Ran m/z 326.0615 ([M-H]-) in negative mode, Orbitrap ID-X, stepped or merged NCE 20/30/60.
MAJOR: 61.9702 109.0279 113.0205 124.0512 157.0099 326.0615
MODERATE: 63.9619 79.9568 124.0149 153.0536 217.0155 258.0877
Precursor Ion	C13H13FN3O4S-
Fragments	217.0155 C6H7N3O4S-; 153.0536 C6H7N3O2-; 124.0512 C5H6N3O-; 109.0279 C4H3N3O-; 79.9568 O3S-; 63.9619 O2S-; 61.9702 NOS-
Formula	C13H14FN3O4S
Smiles	COc1ncc(NS(=O)(=O)Cc2ccccc2F)c(OC)n1
